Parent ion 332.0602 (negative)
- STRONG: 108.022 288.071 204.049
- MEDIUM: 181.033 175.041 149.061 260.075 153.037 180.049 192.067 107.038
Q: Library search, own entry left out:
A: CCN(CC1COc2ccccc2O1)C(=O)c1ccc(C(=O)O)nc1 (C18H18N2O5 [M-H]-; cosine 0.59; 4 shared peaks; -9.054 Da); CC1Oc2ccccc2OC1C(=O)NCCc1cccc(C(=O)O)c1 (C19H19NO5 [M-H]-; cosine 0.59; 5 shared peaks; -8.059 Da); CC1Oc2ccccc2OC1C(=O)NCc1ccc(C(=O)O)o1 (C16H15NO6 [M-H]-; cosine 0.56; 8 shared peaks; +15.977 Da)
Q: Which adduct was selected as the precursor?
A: [M-H]-
Q: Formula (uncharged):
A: C16H15NO5S
Q: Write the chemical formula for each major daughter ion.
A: 288.071 C15H14NO3S-, 260.075 C14H14NO2S-, 192.067 C10H10NO3-, 181.033 C9H9O2S-, 180.049 C9H10NOS-, 175.041 C10H7O3-, 149.061 C9H9O2-, 108.022 C6H4O2-
Q: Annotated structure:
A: CC1Oc2ccccc2OC1C(=O)NCc1ccc(C(=O)O)s1
Q: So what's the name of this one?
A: 5-{[(3-methyl-2,3-dihydro-1,4-benzodioxin-2-yl)formamido]methyl}thiophene-2-carboxylic acid
Q: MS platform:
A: Bruker timsTOF Pro 2
Q: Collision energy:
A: 20 eV
Q: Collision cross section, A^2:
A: 170.9
